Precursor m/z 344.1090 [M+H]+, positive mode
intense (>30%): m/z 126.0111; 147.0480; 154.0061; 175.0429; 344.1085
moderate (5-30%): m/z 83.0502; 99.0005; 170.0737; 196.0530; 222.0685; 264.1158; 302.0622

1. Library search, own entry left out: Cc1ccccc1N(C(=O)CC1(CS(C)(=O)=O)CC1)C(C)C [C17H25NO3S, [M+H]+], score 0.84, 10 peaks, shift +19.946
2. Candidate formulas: C16H22ClNO3S (+2.4 ppm), C11H22NO9P (-4.4 ppm), C15H19FNO5P (+9.4 ppm), C14H21ClF3NOS (+9.5 ppm); 74 CHNOPSFCl formulas within 10 ppm
3. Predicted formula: C16H22ClNO3S
4. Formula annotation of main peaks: 175.0429 C7H11O3S+; 147.0480 C6H11O2S+; 126.0111 C6H5ClN+
5. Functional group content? amide; sulfone; benzene ring; aryl chloride
6. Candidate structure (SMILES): CC(C)N(C(=O)CC1(CS(C)(=O)=O)CC1)c1ccc(Cl)cc1
7. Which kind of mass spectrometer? Bruker timsTOF Pro 2
8. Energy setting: stepped 20/40/60 eV
9. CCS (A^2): 177.2
